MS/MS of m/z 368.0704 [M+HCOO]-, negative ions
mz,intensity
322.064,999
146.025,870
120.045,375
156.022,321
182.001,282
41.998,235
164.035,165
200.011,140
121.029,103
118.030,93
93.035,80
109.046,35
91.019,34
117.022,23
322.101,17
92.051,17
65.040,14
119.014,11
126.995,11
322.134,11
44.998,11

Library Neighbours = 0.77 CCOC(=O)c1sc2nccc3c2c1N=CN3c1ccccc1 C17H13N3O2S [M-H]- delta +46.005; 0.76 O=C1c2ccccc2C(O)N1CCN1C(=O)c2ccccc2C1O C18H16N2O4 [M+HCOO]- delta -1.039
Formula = C16H15ClFNO3
Rdbe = 9
Name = 4-FLUOROPHENETHYL 4-CHLORO-3-HYDROXYBENZYLCARBAMATE
Smiles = O=C(NCc1ccc(Cl)c(O)c1)OCCc1ccc(F)cc1
Instrument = Orbitrap ID-X, MSn scans merged into one pseudo-MS2
Collision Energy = NCE 15/20/40/60 merged
